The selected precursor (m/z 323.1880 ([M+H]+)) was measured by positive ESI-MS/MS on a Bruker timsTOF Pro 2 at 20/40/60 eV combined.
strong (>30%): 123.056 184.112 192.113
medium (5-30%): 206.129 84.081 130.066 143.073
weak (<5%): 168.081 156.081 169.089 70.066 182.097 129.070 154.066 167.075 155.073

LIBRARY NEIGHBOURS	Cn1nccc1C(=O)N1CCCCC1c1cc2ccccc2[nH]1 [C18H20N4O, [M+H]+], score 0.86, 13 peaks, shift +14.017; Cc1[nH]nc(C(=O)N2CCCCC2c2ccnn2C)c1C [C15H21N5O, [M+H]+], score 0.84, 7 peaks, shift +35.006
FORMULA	C19H22N4O
PRECURSOR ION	C19H23N4O+
FRAGMENTS	192.113 C10H14N3O+, 184.112 C13H14N+, 123.056 C6H7N2O+
DIAGNOSTIC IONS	84.081 = tetrahydropyridinium (piperidine type)
SMILES	CCc1cc(C(=O)N2CCCCC2c2cc3ccccc3[nH]2)[nH]n1
NAME	2-[1-(3-ethyl-1H-pyrazole-5-carbonyl)piperidin-2-yl]-1H-indole
